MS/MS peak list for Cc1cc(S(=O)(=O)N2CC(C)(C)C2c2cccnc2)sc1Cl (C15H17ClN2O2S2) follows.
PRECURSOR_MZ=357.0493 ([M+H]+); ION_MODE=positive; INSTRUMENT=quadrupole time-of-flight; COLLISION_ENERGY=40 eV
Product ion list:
79.042 100 C5H5N+
93.058 10 C6H7N+
105.045 15 C6H5N2+
106.053 47 C6H6N2+
121.077 7 C7H9N2+
134.097 52 C9H12N+
300.988 35 C11H10ClN2O2S2+
357.050 9 C15H18ClN2O2S2+
